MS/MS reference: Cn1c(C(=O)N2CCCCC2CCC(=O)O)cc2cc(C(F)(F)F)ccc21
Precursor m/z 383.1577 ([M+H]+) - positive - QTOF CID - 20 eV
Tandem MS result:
Tall at m/z 226.048 [C11H7F3NO+]	383.158 [C19H22F3N2O3+].
Medium at m/z 140.108 [C8H14NO+].
